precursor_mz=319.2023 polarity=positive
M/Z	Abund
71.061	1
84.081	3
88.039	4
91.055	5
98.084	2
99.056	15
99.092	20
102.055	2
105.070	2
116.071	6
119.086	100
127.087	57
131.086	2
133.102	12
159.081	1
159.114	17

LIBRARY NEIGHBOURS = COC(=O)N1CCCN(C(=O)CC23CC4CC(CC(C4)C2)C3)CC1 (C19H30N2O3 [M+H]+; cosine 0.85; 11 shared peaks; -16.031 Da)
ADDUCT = [M+H]+
FORMULA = C18H26N2O3
PRECURSOR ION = C18H27N2O3+
FRAGMENTS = 159.114 C7H15N2O2+; 127.087 C6H11N2O+; 119.086 C9H11+; 99.092 C5H11N2+; 99.056 C4H7N2O+
DIAGNOSTIC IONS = 91.055 = benzyl/tropylium
GROUPS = amide; methoxy; carbamate; benzene ring
SMILES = C(=O)(OC)N1CCCN(C(=O)CCc2ccc(C)cc2C)CC1
INSTRUMENT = Bruker timsTOF Pro 2
COLLISION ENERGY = 40 eV
CCS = 173.6
